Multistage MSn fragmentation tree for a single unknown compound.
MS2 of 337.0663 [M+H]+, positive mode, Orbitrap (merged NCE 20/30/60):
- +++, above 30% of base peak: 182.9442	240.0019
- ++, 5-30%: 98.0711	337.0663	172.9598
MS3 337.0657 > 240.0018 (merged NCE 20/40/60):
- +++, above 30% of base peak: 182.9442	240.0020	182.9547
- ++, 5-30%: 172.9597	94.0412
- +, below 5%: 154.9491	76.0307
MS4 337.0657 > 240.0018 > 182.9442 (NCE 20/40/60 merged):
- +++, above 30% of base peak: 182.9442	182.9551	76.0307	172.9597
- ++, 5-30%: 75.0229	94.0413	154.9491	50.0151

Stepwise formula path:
C14H18BrN4O+ -(C4H7N3)-> C10H11BrNO+ -(C3H7N)-> C7H4BrO+
Formula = C14H17BrN4O
Name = 3-Bromo-N-[2-(3,5-dimethyl-[1,2,4]triazol-1-yl)-propyl]-benzamide
Smiles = Cc1nc(C)n(C(C)CNC(=O)c2cccc(Br)c2)n1
